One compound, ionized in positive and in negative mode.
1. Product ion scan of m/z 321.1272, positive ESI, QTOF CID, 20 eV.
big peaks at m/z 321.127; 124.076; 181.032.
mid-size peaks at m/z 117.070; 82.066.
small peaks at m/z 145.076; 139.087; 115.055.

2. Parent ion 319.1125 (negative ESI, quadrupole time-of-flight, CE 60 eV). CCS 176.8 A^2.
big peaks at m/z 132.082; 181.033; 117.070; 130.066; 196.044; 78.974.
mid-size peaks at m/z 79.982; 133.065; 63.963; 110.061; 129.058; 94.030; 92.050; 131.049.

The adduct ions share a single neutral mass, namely 320.1199 from 321.1272 as [M+H]+; 320.1198 from 319.1125 as [M-H]-.
Formula	C16H20N2O3S
Fragments	from the [M+H]+ precursor, 181.032 C9H9O2S+; 124.076 C7H10NO+; 117.070 C9H9+; 82.066 C5H8N+
Smiles	c1cc(S(=O)(=O)NCCc2c(C)noc2C)cc2c1CCC2
